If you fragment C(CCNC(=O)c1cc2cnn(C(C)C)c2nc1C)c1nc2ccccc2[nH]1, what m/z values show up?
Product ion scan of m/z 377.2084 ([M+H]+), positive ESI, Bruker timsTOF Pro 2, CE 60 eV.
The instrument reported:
202.098:9[C11H12N3O+] 160.051:100[C8H6N3O+] 159.092:6[C10H11N2+] 132.056:88[C7H6N3+] 106.043:3 105.045:15 78.034:4
Collision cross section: 204.0
